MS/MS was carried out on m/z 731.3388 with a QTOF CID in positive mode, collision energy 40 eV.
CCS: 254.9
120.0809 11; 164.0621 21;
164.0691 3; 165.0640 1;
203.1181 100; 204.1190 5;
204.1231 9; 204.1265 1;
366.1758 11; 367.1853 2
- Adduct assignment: [2M+H]+
- Neutral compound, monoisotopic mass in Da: 365.1652
- Anyone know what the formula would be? C20H20FN5O
- 2D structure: CC(Nc1ncnc2c(F)cccc12)c1ccc(NC(=O)NC2CC2)cc1
